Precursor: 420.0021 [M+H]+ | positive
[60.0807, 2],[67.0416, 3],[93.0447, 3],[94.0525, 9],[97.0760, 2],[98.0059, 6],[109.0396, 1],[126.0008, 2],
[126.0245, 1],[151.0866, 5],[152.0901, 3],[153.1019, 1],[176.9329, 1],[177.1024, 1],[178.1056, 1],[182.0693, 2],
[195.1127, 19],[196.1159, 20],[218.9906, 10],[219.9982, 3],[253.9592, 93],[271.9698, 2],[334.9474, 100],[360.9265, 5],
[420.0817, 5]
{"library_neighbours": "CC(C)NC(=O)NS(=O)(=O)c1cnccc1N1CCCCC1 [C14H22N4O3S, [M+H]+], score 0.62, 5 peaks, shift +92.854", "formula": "C15H15Cl2N3O3S2", "fragments": "360.9265 C12H7Cl2N2O3S2+; 334.9474 C11H9Cl2N2O2S2+; 253.9592 C11H6Cl2NS+; 98.0059 C4H4NS+; 67.0416 C4H5N+", "class": "Aryl thioethers", "smiles": "CCCNC(=O)NS(=O)(=O)c1cnccc1Sc1ccc(Cl)c(Cl)c1", "name": "1-[[4-[(3,4-dichlorophenyl)thio]-3-pyridinyl]sulfonyl]-3-propylurea", "instrument": "Orbitrap ID-X", "collision_energy": "NCE 20/30/60 merged"}
